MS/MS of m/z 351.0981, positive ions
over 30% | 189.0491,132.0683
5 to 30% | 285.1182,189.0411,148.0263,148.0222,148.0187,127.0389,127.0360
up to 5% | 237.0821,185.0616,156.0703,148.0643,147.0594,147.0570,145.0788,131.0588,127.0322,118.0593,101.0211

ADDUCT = [M+H]+
NEUTRAL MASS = 350.0901
FORMULA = C17H16F2N2O2S
FRAGMENTS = 189.0411 C8H9F2NS+; 132.0683 C8H8N2+; 131.0588 C8H7N2+; 127.0360 C7H5F2+
SMILES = CCN(c1ccc2[nH]ccc2c1)S(=O)(=O)Cc1c(F)cccc1F
INSTRUMENT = Bruker timsTOF Pro 2
COLLISION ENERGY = 40 eV
CCS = 167.3
